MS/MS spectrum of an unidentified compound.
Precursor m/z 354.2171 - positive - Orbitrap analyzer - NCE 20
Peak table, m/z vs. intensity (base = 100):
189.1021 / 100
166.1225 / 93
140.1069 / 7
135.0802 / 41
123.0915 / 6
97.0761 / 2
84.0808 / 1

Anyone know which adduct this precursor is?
[M+H]+
From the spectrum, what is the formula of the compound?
C21H27N3O2
Structure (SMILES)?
COc1ccc(C)cc1CN(C)C(=O)NCC1(c2ccccn2)CCC1
